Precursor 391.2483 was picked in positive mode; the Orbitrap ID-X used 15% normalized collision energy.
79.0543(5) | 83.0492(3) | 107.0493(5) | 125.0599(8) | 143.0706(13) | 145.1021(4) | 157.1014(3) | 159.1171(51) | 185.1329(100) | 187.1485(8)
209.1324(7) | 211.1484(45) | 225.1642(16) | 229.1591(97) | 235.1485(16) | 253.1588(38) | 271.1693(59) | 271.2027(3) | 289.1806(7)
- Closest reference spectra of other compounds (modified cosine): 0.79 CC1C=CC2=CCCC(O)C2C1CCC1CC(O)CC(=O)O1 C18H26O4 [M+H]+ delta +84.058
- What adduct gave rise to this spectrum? [M+H-H2O]+
- Possible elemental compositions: C23H36O6 (+1.0 ppm), C24H40OS2 (-1.2 ppm), C17H29FN10O (+1.5 ppm), C11H31F3N10O3 (-4.1 ppm); 27 CHNOPSFCl formulas within 5 ppm
- what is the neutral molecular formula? C23H36O6
- Exercise: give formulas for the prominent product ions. 271.1693 C18H23O2+; 253.1588 C18H21O+; 229.1591 C16H21O+; 225.1642 C17H21+; 211.1484 C16H19+; 185.1329 C14H17+; 159.1171 C12H15+; 143.0706 C7H11O3+
- Ontology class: Organic acids and derivatives > Hydroxy acids and derivatives > Medium-chain hydroxy acids and derivatives
- Structural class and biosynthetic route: Polyketides / Cyclic polyketides / Monacolins and Monacolin derivatives
- Molecular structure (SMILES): CCC(C)C(=O)OC1CCC=C2C=CC(C)C(CCC(O)CC(O)CC(=O)O)C21
- Name: Mevinic acid
- Identify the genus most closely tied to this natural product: Penicillium
